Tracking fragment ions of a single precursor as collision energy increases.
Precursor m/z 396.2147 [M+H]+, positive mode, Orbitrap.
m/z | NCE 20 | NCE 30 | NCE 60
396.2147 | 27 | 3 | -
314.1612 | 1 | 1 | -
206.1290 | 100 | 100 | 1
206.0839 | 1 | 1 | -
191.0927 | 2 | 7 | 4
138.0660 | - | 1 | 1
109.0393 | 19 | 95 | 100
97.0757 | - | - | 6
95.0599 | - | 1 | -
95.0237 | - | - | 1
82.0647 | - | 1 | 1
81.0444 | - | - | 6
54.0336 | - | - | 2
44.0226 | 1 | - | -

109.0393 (C5H5N2O+) becomes the base peak at high energy, while 206.1290 (C11H16N3O+) holds that role at low energy.
1. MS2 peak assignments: 206.1290 C11H16N3O+, 109.0393 C5H5N2O+
2. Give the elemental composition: C20H25N7O2
3. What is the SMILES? Cc1cc(C)n(-c2cc(OCC3CCN(C(=O)c4cncn4C)CC3)ncn2)n1
